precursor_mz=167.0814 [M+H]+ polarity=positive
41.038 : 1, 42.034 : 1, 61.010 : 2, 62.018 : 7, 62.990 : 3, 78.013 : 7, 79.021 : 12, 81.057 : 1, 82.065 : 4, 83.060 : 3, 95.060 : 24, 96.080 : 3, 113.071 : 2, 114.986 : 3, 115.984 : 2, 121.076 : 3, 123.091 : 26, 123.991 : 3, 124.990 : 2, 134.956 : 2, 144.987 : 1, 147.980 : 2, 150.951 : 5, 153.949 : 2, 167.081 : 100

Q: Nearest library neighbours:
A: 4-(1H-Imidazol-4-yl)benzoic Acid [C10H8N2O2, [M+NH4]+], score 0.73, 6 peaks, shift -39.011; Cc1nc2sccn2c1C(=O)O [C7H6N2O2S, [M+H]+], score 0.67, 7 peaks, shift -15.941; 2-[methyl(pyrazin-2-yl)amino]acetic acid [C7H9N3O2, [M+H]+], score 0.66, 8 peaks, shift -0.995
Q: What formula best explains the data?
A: C8H10N2O2
Q: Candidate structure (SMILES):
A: Cn1ncc(C2CC2)c1C(=O)O
Q: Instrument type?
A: Orbitrap ID-X
Q: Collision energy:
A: 20% (normalized)
